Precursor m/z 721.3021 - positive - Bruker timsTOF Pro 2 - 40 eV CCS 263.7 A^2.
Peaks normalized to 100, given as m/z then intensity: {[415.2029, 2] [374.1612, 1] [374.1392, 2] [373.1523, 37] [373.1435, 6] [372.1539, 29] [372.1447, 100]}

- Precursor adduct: [2M+Na]+
- What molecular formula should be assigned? C16H23N5O2S
